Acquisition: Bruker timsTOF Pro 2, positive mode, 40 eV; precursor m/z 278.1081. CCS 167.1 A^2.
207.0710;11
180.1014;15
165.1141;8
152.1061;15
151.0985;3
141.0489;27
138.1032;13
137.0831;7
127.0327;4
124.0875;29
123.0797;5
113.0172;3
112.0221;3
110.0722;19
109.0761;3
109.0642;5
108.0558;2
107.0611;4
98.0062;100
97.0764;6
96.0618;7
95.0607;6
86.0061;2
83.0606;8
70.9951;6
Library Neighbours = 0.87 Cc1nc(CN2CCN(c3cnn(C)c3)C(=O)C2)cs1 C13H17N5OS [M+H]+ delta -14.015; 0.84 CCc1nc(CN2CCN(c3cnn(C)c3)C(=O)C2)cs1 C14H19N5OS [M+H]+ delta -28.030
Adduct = [M+H]+
Neutral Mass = 277.0997
Formula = C12H15N5OS
Groups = lactam; tertiary amine; piperazine; pyrazole; thiazole
Smiles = Cn1cc(N2CCN(Cc3cscn3)CC2=O)cn1
